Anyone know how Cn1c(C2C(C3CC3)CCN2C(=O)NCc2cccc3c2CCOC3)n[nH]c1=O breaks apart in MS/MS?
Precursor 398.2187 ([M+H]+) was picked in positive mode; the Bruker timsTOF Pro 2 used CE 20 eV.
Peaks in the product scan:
110.0968	18
117.0703	6
147.0807	44
209.1398	100
235.1191	17
252.1460	5
355.2135	17
381.1927	11
398.2187	40
Collision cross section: 183.5
